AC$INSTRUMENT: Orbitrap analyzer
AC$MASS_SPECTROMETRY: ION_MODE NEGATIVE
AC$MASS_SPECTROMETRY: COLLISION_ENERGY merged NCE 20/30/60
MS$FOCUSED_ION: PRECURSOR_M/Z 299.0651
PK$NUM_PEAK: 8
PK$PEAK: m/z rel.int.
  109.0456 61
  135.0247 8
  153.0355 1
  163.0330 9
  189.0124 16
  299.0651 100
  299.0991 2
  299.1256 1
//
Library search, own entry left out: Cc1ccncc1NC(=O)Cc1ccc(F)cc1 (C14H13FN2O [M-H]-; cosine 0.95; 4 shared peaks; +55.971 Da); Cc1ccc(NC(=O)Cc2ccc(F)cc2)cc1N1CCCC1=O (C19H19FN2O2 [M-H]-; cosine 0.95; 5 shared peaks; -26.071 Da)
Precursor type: [M-H]-
Which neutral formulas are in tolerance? C16H13FN2OS (-3.0 ppm), C16H10F2N2O2 (+4.5 ppm), C9H18FN2O4PS (+4.9 ppm); 31 CHNOPSFCl formulas within 5 ppm
Suggest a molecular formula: C16H13FN2OS
Product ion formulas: 189.0124 C9H5N2OS-; 163.0330 C8H7N2S-; 109.0456 C7H6F-
Calculate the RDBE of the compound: 11
What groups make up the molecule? amide, benzene ring, thiazole, aryl fluoride
SMILES: Cc1nc2ccc(NC(=O)Cc3ccc(F)cc3)cc2s1
